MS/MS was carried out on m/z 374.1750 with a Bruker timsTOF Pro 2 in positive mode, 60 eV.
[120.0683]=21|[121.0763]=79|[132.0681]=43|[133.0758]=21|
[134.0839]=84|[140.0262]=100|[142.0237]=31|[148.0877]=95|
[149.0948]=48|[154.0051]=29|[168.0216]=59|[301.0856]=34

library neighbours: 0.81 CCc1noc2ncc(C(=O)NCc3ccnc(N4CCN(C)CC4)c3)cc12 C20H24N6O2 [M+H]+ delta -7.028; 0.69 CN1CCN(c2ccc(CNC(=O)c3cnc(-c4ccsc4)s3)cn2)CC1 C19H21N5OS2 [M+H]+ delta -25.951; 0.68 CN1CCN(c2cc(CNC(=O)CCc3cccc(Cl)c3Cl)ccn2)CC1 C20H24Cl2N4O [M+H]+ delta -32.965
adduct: [M+H]+
candidate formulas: C19H24ClN5O (+2.1 ppm), C13H26ClF2N5O3 (-4.0 ppm), C20H19N7O (+7.0 ppm); 74 CHNOPSFCl formulas within 10 ppm
formula: C19H24ClN5O
fragments: 148.0877 C8H10N3+; 140.0262 C7H7ClN+; 134.0839 C8H10N2+
smiles: CNc1ccc(Cl)c(C(=O)NCc2ccnc(N3CCN(C)CC3)c2)c1
